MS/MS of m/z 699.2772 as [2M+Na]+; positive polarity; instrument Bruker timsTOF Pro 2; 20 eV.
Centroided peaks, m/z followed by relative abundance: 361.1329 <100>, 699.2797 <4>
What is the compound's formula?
C20H19FN2O2
